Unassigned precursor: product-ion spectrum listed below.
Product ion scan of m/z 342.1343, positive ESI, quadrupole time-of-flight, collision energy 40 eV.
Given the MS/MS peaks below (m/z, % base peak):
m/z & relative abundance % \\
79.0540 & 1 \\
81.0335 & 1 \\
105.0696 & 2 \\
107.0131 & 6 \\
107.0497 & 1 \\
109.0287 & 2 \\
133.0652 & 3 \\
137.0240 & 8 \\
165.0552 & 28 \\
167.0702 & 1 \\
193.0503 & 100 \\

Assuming [M+H]+, subtracting the adduct gives 342.1343 - 1.0073 = 341.1270 Da for the neutral.
Q: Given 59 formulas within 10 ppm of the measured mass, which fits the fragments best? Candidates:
C12H19N7O3S 0.0 ppm, 100%
C16H20FNO6 -1.3 ppm, 100%
C19H19NO5 +2.1 ppm, 100%
C17H21F2NO2S +2.7 ppm, 100%
C17H16FN5O2 -5.2 ppm, 100%
Result: C19H19NO5 (+2.1 ppm, RDBE 11). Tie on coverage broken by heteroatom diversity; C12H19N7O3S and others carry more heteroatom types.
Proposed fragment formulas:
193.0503 C10H9O4+, loss of C9H11NO
165.0552 C9H9O3+, loss of C10H11NO2
137.0240 C7H5O3+, loss of C12H15NO2
133.0652 C9H9O+, loss of C10H11NO4
107.0131 C6H3O2+, loss of C13H17NO3
Fragment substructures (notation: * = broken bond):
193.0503 *C(=O)c1cc(OC)c2c(c1)OCCO2
165.0552 *c1cc(OC)c2c(c1)OCCO2
133.0652 *CC1Cc2ccccc2O1
Match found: C19H19NO5 / COc1cc(C(=O)NCC2Cc3ccccc3O2)cc2c1OCCO2
